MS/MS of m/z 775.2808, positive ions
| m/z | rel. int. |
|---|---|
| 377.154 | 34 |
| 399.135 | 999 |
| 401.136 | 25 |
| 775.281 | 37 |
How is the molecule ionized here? [2M+Na]+
What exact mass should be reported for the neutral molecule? 376.1457
Deduce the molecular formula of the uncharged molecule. C19H24N2O4S
Instrument: Bruker timsTOF Pro 2
Energy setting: 20 eV
CCS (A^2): 283.4
